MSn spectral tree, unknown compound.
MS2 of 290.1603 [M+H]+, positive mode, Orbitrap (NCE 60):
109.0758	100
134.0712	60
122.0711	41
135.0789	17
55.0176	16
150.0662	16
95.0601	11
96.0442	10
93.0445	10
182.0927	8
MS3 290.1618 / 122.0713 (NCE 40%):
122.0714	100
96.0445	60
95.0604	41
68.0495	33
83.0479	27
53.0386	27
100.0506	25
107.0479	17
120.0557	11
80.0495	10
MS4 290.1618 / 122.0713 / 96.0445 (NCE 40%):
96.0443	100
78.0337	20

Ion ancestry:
C14H20N5O2+, minus C8H12N2O2 gives C6H8N3+
Formula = C14H19N5O2
Smiles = COC(=O)C1CCc2nnc(Cn3nc(C)cc3C)n2C1
